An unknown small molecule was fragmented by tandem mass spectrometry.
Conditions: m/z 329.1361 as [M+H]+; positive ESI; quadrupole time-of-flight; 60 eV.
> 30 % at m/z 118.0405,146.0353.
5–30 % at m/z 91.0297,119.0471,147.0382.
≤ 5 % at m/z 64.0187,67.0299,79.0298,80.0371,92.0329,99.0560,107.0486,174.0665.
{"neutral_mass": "328.1284", "precursor_ion": "C15H17N6O3+", "fragments": "174.0665 C9H8N3O+; 146.0353 C7H4N3O+; 118.0405 C6H4N3+; 91.0297 C5H3N2+; 79.0298 C4H3N2+", "formula": "C15H16N6O3", "rdbe": "11", "groups": "amide; pyrazole", "smiles": "Cn1cc(OC2COCC2NC(=O)c2cnn3ccncc23)cn1"}
